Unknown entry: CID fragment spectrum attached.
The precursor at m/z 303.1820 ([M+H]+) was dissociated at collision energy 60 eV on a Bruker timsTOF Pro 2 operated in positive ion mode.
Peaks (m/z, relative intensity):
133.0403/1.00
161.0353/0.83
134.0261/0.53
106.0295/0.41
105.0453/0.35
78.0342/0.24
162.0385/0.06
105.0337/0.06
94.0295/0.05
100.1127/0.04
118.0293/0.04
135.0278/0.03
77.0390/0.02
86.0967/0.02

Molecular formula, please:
C16H22N4O2
Write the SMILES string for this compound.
CCC1CN(C)CCCN1C(=O)c1cc(-c2ccoc2)n[nH]1
